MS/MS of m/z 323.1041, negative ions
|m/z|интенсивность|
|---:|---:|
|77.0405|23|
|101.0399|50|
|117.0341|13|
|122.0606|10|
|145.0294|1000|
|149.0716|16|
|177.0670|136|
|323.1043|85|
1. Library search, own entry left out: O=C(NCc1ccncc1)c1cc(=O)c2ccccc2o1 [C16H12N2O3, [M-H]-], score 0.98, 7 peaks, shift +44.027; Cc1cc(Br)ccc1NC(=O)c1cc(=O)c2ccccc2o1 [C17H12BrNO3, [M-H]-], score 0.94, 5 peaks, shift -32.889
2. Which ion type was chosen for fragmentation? [M-H]-
3. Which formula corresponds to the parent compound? C18H16N2O4
4. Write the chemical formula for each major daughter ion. 177.0670 C9H9N2O2-, 145.0294 C9H5O2-, 101.0399 C8H5-
5. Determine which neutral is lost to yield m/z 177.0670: C9H6O2
6. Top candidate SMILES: O=c1cc(C(=O)NCc2ccnc(OCC)c2)oc2ccccc12
7. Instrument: Bruker timsTOF Pro 2
8. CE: stepped 20/40/60 eV
9. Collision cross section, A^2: 184.6
